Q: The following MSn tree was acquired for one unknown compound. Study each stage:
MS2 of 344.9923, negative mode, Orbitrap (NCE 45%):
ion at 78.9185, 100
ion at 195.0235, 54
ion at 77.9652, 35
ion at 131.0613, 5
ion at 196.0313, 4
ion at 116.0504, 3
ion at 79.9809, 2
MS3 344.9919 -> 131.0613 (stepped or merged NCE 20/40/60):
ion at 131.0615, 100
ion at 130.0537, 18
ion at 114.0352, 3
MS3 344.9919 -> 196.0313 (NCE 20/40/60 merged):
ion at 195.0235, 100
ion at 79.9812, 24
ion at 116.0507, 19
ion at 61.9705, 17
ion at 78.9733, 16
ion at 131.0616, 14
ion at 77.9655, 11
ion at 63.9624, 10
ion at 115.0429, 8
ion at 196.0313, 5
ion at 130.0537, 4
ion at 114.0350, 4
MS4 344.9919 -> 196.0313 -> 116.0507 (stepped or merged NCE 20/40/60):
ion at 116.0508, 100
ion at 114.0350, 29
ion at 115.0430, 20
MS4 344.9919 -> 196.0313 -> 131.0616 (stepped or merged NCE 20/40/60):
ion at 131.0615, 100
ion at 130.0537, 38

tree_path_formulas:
C12H14BrN2O3S- -(C4H6BrO)-> C8H8N2O2S-
adduct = [M-H]-
formula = C12H15BrN2O3S
smiles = CC(C)C(=O)N1CCc2cc(Br)c(S(N)(=O)=O)cc21
